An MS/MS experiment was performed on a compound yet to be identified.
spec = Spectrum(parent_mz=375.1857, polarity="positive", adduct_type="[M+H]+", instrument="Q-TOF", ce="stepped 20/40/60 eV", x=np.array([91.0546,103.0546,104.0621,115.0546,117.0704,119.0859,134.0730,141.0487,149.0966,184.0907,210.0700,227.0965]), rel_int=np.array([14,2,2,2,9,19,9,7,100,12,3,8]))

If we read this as [M+H]+, the neutral should be 375.1857 - 1.0073 = 374.1784 Da.
78 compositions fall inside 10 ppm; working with C19H26N4O2S (+2.1 ppm; RDBE 9).
Here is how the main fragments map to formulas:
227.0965 C9H15N4OS+, loss of C10H12O
210.0700 C9H12N3OS+, loss of C10H15NO
184.0907 C8H14N3S+, loss of C11H13NO2
149.0966 C10H13O+, loss of C9H14N4OS
141.0487 C6H9N2S+, loss of C13H18N2O2
134.0730 C7H8N3+, loss of C12H19NO2S
119.0859 C9H11+, loss of C10H16N4O2S
117.0704 C9H9+, loss of C10H18N4O2S
91.0546 C7H7+, loss of C12H20N4O2S; benzyl/tropylium
Matched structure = N-[1-(2-methoxy-5-methylphenyl)ethyl]-4-(4-methyl-1,3-thiazol-2-yl)piperazine-1-carboxamide, C19H26N4O2S, COc1ccc(C)cc1C(C)NC(=O)N1CCN(c2nc(C)cs2)CC1
